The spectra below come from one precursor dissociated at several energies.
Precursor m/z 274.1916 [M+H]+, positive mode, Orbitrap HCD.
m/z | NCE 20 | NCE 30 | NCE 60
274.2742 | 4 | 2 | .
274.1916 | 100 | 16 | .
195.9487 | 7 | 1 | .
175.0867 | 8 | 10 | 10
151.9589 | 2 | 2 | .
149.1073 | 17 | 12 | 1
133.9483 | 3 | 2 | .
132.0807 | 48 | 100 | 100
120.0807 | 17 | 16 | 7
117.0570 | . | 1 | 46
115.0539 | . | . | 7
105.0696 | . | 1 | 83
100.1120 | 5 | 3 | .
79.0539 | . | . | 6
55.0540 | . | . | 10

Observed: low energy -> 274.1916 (C16H24N3O+) base peak; high energy -> 132.0807 (C9H10N+) base peak.
Formula: C16H23N3O
Smiles: c1cc2c(cc1CNC(=O)NC1CCCCC1)CNC2
